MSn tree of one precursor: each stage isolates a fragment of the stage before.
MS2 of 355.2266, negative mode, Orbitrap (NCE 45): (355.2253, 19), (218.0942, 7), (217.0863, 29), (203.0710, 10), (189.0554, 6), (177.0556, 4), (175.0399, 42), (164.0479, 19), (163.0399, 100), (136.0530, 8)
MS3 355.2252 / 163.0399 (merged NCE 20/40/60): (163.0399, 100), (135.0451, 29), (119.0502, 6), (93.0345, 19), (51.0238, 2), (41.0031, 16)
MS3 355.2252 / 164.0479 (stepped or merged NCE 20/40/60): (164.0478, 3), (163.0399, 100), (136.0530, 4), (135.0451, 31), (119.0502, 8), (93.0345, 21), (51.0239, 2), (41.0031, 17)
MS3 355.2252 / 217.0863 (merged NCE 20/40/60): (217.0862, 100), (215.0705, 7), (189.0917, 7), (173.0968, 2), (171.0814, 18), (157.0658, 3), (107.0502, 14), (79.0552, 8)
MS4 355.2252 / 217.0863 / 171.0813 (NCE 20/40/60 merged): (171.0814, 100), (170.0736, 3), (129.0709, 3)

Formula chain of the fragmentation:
C23H31O3-, minus C14H24 gives C9H7O3-
C23H31O3-, minus C14H23 gives C9H8O3-
C23H31O3-, minus C10H18 gives C13H13O3-, minus CH2O2 gives C12H11O-
Adduct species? [M-H]-
Give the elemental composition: C23H32O3
State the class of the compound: Prenol lipids / Sesquiterpenoids
Putative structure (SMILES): CC(C)=CCCC(C)=CCCC(C)=CCc1c(O)cc(C)c(C=O)c1O
Name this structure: Ilicicolin B
Which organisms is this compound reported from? Neonectria coccinea, Nectria selenosporii, Albatrellus ovinus
